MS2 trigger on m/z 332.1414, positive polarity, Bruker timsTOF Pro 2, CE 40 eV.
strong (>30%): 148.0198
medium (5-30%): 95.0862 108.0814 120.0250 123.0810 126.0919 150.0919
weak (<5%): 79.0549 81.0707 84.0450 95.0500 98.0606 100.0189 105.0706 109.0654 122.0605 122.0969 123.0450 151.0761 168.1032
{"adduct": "[M+H]+", "formula": "C17H18FN3O3", "smiles": "N#Cc1cc(C(=O)NC2CCC(=O)NC2C2CCCO2)ccc1F"}
